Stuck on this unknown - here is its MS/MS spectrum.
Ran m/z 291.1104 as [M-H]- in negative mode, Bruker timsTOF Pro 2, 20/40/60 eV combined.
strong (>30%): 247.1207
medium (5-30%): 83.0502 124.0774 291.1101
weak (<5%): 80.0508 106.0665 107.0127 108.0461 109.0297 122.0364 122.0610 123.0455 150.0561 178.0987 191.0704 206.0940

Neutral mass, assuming [M-H]-: 291.1104 + 1.0073 = 292.1177 Da.
A 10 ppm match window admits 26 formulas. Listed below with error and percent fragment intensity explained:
C13H16N4O4 +1.8 ppm, 100%
C10H17FN4O5 -2.1 ppm, 95%
C11H21N2O5P -3.9 ppm, 97%
C8H17ClN8O2 +4.7 ppm, 100%
C12H19F2N2O2P +8.4 ppm, 100%
Result: C13H16N4O4 (+1.8 ppm, RDBE 8). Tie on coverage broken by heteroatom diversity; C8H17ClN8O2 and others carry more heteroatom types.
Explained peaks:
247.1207 C12H15N4O2-, loss of carbon dioxide (CO2)
124.0774 C7H10NO-, loss of C6H5N3O3
122.0364 C5H4N3O-, loss of C8H11NO3
106.0665 C7H8N-, loss of C6H7N3O4
The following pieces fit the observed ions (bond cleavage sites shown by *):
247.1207 *Cn1cc(NC(=O)C(C)c2c(C)noc2C)cn1
124.0774 *C(C)c1c(C)noc1C
These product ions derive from Cc1noc(C)c1C(C)C(=O)Nc1cnn(CC(=O)O)c1, molecular formula C13H16N4O4.
